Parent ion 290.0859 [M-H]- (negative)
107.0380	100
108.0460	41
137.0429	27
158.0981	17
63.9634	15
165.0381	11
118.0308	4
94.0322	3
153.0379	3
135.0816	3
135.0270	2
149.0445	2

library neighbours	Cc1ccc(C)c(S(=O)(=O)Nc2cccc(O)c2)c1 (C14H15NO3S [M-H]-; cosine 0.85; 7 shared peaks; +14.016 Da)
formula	C15H17NO3S
smiles	S(=O)(=O)(Nc1cccc(O)c1)c1cc(C)c(C)cc1C
instrument	Bruker timsTOF Pro 2
collision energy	60 eV
ccs	168.0
